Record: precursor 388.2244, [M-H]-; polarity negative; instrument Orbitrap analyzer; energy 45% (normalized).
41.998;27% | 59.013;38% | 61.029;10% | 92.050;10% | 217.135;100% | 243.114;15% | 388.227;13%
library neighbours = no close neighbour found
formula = C21H31N3O4
fragments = 217.135 C13H17N2O-, 59.013 C2H3O2-, 41.998 CNO-
groups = amide; alcohol; urea; benzene ring; piperidine
smiles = N(C(=O)N1CCC(OCCO)CC1)c1ccc(C(=O)N2CCCCCC2)cc1
